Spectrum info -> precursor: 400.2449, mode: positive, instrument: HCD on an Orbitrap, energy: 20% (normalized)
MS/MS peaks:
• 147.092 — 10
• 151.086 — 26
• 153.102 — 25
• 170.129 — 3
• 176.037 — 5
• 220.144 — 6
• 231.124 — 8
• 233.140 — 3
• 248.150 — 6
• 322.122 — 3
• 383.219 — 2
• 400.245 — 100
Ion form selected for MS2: [M+H]+. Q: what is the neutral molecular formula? C20H29N7O2. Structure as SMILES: CNC(=O)c1nc(C)c(C)c(N2CCC(NCc3nn(C)c4c3COCC4)C2)n1.
